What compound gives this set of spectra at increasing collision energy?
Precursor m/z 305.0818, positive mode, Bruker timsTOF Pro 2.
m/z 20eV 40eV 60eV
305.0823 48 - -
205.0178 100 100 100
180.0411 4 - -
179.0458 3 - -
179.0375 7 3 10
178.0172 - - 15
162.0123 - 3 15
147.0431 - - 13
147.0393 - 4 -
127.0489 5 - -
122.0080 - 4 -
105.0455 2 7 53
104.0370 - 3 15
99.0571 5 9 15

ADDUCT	[M+H]+
FORMULA	C12H12N6O2S
SMILES	O=C1CN(C(=O)Nc2nnc(-c3ccccn3)s2)CCN1
